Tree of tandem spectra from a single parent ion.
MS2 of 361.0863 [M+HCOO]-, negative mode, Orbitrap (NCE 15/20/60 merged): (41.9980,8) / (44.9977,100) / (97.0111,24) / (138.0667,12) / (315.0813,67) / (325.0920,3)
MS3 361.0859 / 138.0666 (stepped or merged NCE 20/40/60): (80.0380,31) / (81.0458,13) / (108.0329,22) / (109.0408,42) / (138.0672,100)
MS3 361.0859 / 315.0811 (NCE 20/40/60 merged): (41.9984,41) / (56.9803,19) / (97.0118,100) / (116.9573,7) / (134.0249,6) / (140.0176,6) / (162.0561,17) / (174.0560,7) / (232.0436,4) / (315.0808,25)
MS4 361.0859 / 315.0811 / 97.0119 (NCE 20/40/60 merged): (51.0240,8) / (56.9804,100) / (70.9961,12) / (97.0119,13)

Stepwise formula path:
C17H17N2O5S-, minus CH2O2 gives C16H15N2O3S-, minus C11H10N2O3 gives C5H5S-
1. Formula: C16H16N2O3S
2. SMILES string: Cc1csc(C(=O)NCc2ccc(-c3c(C)noc3C)o2)c1
